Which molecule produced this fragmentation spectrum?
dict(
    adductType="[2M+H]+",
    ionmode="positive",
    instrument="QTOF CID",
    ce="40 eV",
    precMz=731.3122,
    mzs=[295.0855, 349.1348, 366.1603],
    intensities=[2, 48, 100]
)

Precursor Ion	C32H47N10O6S2+
Formula	C16H23N5O3S
Rdbe	8
Groups	primary amine, sulfonamide, benzene ring, piperidine
Smiles	Cn1ncnc1COc1ccc(S(=O)(=O)N2CCCCC2CN)cc1
